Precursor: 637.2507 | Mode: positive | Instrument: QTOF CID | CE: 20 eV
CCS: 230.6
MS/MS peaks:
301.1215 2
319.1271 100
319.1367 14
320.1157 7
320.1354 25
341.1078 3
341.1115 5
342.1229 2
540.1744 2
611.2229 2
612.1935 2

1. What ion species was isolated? [2M+H]+
2. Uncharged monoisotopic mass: 318.1216
3. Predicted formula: C16H18N2O5
